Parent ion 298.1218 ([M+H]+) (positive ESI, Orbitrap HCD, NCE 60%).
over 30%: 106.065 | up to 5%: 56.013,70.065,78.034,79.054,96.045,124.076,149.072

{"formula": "C13H19N3O3S", "groups": "sulfone, urea, pyridine", "smiles": "n1ccccc1C(C)NC(=O)N1CCCS(=O)(=O)CC1"}
